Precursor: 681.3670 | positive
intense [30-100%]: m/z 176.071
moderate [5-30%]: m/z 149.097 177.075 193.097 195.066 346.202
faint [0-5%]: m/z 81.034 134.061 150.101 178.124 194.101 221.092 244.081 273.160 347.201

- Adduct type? [2M+H]+
- Determine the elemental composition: C20H24N2O3
- Identify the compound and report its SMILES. CC(=O)NCc1ccc(C(=O)N2CCC(C)CC2c2ccco2)cc1
- Instrument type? Bruker timsTOF Pro 2
- Collision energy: 60 eV
- CCS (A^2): 261.9
